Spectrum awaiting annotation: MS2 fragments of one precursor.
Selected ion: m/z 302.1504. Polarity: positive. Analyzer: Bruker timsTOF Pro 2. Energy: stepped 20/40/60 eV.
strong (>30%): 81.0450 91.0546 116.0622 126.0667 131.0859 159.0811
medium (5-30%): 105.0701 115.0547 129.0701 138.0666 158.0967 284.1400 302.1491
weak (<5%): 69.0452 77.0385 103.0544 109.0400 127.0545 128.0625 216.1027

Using [M+H]+, the arithmetic 302.1504 - 1.0073 gives 301.1431 Da for M.
Note: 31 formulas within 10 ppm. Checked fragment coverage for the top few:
C16H19N3O3 +1.6 ppm, 100%
C10H20N7O2P +5.0 ppm, 97%
C14H18F3N3O +9.7 ppm, 96%
Given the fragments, C16H19N3O3 is the most plausible formula (+1.6 ppm; RDBE 9).
Diagnostic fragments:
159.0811 C11H11O+, loss of C5H9N3O2
131.0859 C10H11+, loss of C6H9N3O3
126.0667 C5H8N3O+, loss of C11H12O2
116.0622 C9H8+, loss of C7H12N3O3
115.0547 C9H7+, loss of C7H13N3O3
91.0546 C7H7+, loss of C9H13N3O3; benzyl/tropylium
81.0450 C4H5N2+, loss of C12H15NO3
Suggested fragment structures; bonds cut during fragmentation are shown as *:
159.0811 *CC(Cc1cccc(C)c1)C(*)=O
131.0859 *CC(*)Cc1cccc(C)c1
126.0667 *NC(=O)Cn1cccn1
116.0622 *C(*)Cc1cccc(C)c1
It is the C16H19N3O3 compound drawn as Cc1cccc(CC(CNC(=O)Cn2cccn2)C(=O)O)c1.
